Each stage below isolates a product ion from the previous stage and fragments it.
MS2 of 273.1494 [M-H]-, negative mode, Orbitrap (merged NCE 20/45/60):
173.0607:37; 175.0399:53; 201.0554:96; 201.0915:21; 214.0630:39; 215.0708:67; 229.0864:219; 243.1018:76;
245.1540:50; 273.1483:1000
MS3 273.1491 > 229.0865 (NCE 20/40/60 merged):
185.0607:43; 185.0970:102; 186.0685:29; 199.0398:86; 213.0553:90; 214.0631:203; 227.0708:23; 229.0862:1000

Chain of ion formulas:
C17H21O3- -(C3H8)-> C14H13O3-
- So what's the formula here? C17H22O3
- What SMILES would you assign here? CCC(C)C=C(C)C=Cc1cc(O)c(C)c(O)c1C=O
- Identify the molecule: 6-[(1E,3E,5S)-3,5-dimethylhepta-1,3-dienyl]-2,4-dihydroxy-3-methylbenzaldehyde
